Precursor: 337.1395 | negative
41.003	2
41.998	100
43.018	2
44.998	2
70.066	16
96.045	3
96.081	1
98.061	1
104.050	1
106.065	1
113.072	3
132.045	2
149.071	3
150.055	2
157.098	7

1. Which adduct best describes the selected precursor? [M+HCOO]-
2. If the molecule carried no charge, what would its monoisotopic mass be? 292.1423
3. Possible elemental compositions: C16H21FN2S (+1.2 ppm), C14H23F2O2P (+3.2 ppm), C15H20N2O4 (-3.5 ppm), C13H19F3N2O2 (+4.9 ppm); 11 CHNOPSFCl formulas within 5 ppm
4. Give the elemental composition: C15H20N2O4
5. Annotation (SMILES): CC1CC(NC(=O)NCc2cccc(C(=O)O)c2)C(C)O1
6. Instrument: Orbitrap ID-X
7. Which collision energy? 60% (normalized)
